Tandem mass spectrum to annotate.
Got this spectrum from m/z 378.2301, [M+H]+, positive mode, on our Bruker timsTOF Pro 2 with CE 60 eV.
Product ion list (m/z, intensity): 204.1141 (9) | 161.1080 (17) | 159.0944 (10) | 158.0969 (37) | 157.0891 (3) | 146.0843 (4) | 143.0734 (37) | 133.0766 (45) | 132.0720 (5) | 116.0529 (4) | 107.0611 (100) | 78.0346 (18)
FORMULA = C22H27N5O
SMILES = Cc1cccc2[nH]cc(CCNC(=O)NC3CCN(c4ccccn4)CC3)c12
